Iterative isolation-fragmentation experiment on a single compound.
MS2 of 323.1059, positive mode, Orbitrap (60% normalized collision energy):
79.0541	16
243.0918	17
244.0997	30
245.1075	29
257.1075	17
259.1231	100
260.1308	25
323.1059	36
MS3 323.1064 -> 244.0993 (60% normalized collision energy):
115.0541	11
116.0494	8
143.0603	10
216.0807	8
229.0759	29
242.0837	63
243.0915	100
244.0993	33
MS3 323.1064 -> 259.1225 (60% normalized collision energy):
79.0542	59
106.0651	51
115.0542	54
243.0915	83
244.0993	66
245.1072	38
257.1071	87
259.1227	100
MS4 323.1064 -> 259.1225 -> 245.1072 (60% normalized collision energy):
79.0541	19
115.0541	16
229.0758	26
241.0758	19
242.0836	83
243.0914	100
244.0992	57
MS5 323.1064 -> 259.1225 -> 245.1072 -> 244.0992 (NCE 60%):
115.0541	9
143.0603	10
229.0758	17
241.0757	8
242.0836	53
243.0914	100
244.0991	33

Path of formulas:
C18H16ClN4+ -(CH4ClN2)-> C17H12N2+
1. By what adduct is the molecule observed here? [M+H]+
2. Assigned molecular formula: C18H15ClN4
3. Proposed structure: Cc1cc2c(cc1Cl)Nc1cc(-c3ccccc3)nnc1N2C
